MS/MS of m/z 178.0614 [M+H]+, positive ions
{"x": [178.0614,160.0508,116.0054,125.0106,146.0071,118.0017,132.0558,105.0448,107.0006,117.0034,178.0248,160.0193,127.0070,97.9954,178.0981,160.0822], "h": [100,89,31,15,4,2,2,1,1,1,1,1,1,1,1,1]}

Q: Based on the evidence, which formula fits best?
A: C8H7N3O2
Q: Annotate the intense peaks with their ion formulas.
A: 160.0508 C8H6N3O+
Q: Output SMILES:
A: Cc1nn2cccnc2c1C(=O)O
Q: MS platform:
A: Orbitrap ID-X
Q: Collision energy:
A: NCE 20%
